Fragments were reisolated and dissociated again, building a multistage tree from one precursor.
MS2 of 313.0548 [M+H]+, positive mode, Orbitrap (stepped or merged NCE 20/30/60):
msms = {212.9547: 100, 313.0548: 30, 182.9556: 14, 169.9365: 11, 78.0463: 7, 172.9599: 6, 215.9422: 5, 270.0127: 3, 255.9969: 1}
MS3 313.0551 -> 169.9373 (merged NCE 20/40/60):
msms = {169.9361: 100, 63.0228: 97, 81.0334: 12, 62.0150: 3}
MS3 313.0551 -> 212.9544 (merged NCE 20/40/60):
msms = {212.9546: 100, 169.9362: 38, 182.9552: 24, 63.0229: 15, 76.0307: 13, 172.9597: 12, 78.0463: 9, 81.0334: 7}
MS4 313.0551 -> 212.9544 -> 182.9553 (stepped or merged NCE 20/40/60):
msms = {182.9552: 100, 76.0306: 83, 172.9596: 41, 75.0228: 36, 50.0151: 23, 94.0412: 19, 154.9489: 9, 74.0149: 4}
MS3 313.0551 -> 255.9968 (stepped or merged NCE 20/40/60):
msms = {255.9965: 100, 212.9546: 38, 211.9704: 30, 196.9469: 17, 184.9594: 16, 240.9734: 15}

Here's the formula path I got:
C13H18BrN2O2+ -(C7H15N2O)-> C6H3BrO+
C13H18BrN2O2+ -(C5H12N2)-> C8H6BrO2+
C13H18BrN2O2+ -(C3H7N)-> C10H11BrNO2+
Provide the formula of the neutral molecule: C13H17BrN2O2. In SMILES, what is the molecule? COc1ccc(Br)cc1C(=O)N1CCN(C)CC1.
